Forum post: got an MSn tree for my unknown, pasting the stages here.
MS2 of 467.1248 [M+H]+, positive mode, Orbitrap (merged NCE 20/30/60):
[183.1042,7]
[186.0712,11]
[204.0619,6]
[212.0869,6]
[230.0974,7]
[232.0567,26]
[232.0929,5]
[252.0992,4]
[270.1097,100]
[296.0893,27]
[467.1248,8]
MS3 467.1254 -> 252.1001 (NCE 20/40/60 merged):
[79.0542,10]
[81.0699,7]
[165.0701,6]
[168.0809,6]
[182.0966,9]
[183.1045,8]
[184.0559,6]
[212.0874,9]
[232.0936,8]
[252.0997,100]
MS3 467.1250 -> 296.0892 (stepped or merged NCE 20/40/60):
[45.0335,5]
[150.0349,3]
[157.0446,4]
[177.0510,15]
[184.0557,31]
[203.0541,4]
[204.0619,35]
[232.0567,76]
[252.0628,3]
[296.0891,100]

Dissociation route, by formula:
C22H22F3N2O4S+ -(C8H9NO4S)-> C14H13F3N+
C22H22F3N2O4S+ -(C7H9NO2S)-> C15H13F3NO2+
1. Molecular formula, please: C22H21F3N2O4S
2. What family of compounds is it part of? Benzene and substituted derivatives / Anilides
3. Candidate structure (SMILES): Cc1c(C(=O)Nc2ccc(S(C)(=O)=O)cc2)cn(CCO)c1-c1ccccc1C(F)(F)F
4. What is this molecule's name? Esaxerenone
